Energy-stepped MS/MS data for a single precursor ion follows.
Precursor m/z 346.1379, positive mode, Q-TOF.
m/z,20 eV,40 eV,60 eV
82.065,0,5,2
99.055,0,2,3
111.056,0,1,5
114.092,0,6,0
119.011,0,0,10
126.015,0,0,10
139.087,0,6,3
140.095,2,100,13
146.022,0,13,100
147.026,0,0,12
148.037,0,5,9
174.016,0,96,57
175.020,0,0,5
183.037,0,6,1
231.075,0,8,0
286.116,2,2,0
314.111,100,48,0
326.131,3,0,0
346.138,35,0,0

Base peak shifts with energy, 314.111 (C14H15F3N3O2+) first, then 146.022 (C6H3F3N+) at the top of the ramp.
Question: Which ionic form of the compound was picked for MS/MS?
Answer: [M+H]+
Question: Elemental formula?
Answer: C15H18F3N3O3
Question: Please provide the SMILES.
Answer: COCCN1CCCN(C(=O)c2ccncc2C(F)(F)F)CC1=O
